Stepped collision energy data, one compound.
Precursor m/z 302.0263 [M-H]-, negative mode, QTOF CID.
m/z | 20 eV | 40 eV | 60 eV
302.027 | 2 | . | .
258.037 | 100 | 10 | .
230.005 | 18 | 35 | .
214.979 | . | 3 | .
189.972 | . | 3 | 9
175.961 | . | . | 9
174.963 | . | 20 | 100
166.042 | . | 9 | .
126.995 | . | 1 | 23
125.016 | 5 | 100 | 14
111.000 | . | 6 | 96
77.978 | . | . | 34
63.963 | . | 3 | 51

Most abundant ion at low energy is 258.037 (C11H13ClNO2S-); at high energy it is 174.963 (C6H4ClO2S-).
Fragments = 258.037 C11H13ClNO2S-, 230.005 C9H9ClNO2S-, 174.963 C6H4ClO2S-, 126.995 C6H4ClO-, 111.000 C6H4Cl-, 63.963 O2S-
Formula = C12H14ClNO4S
Smiles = CC1(NS(=O)(=O)c2cc(Cl)ccc2C(=O)O)CCC1
